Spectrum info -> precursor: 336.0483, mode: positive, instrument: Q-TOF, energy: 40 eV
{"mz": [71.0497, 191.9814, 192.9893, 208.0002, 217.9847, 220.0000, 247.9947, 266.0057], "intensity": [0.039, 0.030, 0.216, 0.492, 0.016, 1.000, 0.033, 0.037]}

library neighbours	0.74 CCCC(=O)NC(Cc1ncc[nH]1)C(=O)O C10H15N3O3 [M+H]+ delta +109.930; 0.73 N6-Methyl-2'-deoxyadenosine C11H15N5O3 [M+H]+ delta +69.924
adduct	[M+H]+
candidate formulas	C9H16F2NO6PS (+1.9 ppm), C14H13N3O3S2 (+3.6 ppm), C7H13F3N5O3PS (-5.5 ppm), C9H11F2N7OS2 (-7.3 ppm); 95 CHNOPSFCl formulas within 10 ppm
formula	C14H13N3O3S2
fragments	266.0057 C10H8N3O2S2+, 247.9947 C10H6N3OS2+, 220.0000 C9H6N3S2+, 208.0002 C8H6N3S2+, 192.9893 C8H5N2S2+, 191.9814 C8H4N2S2+, 71.0497 C4H7O+
smiles	O=C(COC1CCOC1)Nc1nc2ccc3scnc3c2s1
